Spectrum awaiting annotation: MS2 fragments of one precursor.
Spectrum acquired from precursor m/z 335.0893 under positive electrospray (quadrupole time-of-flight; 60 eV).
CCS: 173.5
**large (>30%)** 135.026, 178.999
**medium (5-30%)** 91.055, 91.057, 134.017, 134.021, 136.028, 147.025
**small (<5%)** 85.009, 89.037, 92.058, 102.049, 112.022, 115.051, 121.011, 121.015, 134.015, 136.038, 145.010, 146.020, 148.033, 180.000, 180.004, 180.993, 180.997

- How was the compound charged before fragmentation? [M+H]+
- Determine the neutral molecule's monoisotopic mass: 334.0810
- MolecularFormula: C16H18N2O2S2
- SMILES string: O=C(NC(c1cccs1)c1cccs1)NC1CC2CCC1O2
- Name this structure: 3-[bis(thiophen-2-yl)methyl]-1-{7-oxabicyclo[2.2.1]heptan-2-yl}urea
